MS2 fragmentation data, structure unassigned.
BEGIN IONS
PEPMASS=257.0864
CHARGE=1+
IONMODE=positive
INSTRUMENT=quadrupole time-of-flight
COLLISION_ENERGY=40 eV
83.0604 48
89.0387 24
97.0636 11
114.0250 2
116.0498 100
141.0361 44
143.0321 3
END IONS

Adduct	[M+H]+
Neutral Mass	256.0783
Precursor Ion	C13H13N4S+
Fragments	141.0361 C5H7N3S+, 116.0498 C8H6N+, 89.0387 C7H5+
Formula	C13H12N4S
Rdbe	10
Groups	aniline nitrogen, nitrile, thioether, benzene ring, pyrimidine
Smiles	Cc1cc(N)nc(SCc2cccc(C#N)c2)n1
Name	3-{[(4-amino-6-methylpyrimidin-2-yl)sulfanyl]methyl}benzonitrile
